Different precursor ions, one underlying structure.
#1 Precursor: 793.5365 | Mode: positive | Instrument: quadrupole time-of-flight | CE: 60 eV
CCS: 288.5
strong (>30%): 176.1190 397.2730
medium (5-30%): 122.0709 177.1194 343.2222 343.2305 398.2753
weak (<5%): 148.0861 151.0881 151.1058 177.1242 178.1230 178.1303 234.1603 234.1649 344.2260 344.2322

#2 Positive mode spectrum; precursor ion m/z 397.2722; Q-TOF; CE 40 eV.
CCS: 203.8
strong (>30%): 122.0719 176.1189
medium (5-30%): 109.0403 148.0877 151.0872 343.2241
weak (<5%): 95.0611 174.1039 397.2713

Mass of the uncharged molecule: 396.2646 from 793.5365 as [2M+H]+, 396.2649 from 397.2722 as [M+H]+.
{"formula": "C22H32N6O", "fragments": "from the [M+H]+ precursor, 176.1189 C10H14N3+; 151.0872 C8H11N2O+; 148.0877 C8H10N3+; 122.0719 C6H8N3+; 109.0403 C5H5N2O+", "smiles": "Cc1ccc(N2CCC(N(CC3CC3)C(=O)c3cc(C)n(C(C)C)n3)CC2)nn1"}
